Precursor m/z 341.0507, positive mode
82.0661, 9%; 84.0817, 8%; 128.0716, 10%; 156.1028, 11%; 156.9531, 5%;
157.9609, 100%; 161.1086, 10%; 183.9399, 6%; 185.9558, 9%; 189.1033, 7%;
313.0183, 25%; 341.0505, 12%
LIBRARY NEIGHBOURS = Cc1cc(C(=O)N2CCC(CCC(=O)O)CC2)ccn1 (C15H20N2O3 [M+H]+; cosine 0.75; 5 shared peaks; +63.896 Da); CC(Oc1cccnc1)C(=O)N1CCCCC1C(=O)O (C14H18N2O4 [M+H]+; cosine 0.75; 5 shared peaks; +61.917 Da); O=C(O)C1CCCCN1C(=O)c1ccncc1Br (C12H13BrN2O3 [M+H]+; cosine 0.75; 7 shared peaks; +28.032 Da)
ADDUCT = [M+H]+
NEUTRAL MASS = 340.0423
FORMULA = C14H17BrN2O3
FRAGMENTS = 313.0183 C12H14BrN2O3+; 161.1086 C10H13N2+; 157.9609 C5H5BrN+; 156.1028 C8H14NO2+; 128.0716 C6H10NO2+
GROUPS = ester, amide, pyridine, piperidine, aryl bromide
SMILES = CCOC(=O)C1CCCCN1C(=O)c1ccncc1Br
INSTRUMENT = Bruker timsTOF Pro 2
COLLISION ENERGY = 40 eV
CCS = 171.9
